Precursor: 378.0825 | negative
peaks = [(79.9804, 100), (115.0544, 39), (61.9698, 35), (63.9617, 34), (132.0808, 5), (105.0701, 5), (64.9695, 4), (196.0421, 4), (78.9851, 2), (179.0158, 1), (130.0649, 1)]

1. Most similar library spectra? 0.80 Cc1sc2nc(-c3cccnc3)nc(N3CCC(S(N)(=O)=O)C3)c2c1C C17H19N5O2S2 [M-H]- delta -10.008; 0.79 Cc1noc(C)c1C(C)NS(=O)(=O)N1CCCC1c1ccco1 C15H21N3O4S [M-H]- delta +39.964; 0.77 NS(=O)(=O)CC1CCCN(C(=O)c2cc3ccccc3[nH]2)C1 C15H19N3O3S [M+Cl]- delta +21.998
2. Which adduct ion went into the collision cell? [M-H]-
3. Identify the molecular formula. C18H21NO4S2
4. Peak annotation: 132.0808 C9H10N-; 115.0544 C9H7-; 79.9804 H2NO2S-; 63.9617 O2S-; 61.9698 NOS-
5. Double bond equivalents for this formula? 9
6. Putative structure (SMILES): Cc1ccc(CCS(=O)(=O)NC2CS(=O)(=O)Cc3ccccc32)cc1
7. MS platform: Orbitrap ID-X
8. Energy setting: 60% (normalized)
